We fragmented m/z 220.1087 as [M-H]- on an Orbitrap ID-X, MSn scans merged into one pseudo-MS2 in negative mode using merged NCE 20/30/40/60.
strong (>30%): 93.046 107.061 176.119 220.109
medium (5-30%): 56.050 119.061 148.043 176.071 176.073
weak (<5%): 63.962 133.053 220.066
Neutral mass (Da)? 221.1164. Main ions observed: 176.119 C10H14N3-, 119.061 C7H7N2-, 107.061 C6H7N2-, 93.046 C5H5N2-, 56.050 C3H6N-. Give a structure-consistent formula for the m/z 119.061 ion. C7H7N2-. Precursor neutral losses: CO2 (carbon dioxide) to 176.119. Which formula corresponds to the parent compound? C11H15N3O2. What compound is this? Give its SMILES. CN1CCN(c2cc(C(=O)O)ccn2)CC1.
